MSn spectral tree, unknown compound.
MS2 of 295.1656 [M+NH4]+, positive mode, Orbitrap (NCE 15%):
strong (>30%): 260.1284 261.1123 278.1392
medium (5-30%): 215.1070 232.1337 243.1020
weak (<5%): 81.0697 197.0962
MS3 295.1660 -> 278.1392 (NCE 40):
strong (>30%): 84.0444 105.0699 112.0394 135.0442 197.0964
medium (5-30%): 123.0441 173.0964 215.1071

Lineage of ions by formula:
C15H23N2O4+ -(H3N)-> C15H20NO4+
- Neutral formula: C15H19NO4
- Structure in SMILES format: C1C2CCC3(C)OC(=O)C2(CC(=O)C=C(C)C(N)=O)C13
- Record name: Pinthunamide
